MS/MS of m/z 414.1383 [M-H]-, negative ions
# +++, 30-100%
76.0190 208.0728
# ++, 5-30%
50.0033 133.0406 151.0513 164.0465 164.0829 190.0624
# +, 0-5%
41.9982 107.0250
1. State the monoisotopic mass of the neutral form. 415.1456
2. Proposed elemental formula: C20H19F2N5O3
3. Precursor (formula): C20H18F2N5O3-
4. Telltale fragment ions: 41.9982 = cyanate
5. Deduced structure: Cn1c(=O)c2cc(C(=O)NC3CCN(c4ccc(F)cc4F)C3)cnc2n(C)c1=O
6. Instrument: Orbitrap ID-X
7. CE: 60% (normalized)
